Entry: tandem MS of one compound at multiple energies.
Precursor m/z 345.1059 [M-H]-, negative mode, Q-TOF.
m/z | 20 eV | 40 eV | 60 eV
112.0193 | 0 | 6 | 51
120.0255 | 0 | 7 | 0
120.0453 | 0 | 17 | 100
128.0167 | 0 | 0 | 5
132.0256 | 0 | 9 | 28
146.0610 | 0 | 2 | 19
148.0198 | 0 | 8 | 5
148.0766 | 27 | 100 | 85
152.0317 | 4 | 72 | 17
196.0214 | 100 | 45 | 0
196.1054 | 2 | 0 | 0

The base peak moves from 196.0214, C9H4F2NO2-, at the lowest energy to 120.0453, C7H6NO-, at the highest.
1. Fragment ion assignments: 196.0214 C9H4F2NO2-, 152.0317 C8H4F2N-, 148.0766 C9H10NO-, 146.0610 C9H8NO-, 132.0256 C8H3FN-, 120.0453 C7H6NO-, 112.0193 C8H2N-
2. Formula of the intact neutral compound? C18H16F2N2O3
3. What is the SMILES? O=C(NCC(=O)N1CCCc2cccc(O)c21)c1ccc(F)cc1F
4. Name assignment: 2,4-difluoro-N-[2-(8-hydroxy-1,2,3,4-tetrahydroquinolin-1-yl)-2-oxoethyl]benzamide
